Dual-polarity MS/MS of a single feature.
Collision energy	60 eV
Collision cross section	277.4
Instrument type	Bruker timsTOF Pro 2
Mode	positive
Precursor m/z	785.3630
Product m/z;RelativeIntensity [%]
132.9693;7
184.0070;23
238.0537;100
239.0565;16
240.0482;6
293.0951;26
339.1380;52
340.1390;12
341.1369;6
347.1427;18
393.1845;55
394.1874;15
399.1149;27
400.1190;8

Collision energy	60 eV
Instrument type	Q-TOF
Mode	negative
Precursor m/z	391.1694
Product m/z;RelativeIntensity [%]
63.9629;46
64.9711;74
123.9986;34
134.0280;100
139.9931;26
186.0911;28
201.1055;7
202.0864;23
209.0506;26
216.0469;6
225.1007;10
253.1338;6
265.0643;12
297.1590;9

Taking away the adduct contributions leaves 392.1779 from 785.3630 as [2M+H]+; 392.1767 from 391.1694 as [M-H]-.
formula: C20H28N2O4S
fragments: from the [2M+H]+ precursor, 393.1845 C20H29N2O4S+; 347.1427 C18H23N2O3S+; 238.0537 C11H12NO3S+; 184.0070 C7H6NO3S+
smiles: CCOC1CC2(CCN(C(=O)c3cccc(S(=O)(=O)NCC4CC4)c3)C2)C1
